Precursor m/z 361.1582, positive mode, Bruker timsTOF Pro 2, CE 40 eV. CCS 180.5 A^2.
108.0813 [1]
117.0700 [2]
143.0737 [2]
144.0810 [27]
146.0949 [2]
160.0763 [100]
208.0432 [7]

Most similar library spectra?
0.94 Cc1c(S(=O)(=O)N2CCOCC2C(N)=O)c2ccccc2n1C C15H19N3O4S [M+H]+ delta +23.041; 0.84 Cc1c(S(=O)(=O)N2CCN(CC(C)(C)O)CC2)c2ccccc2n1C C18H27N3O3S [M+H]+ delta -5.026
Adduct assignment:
[M+H]+
What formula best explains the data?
C19H24N2O3S
Output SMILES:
Cc1c(S(=O)(=O)N2CC3(CCCO3)C2C2CC2)c2ccccc2n1C
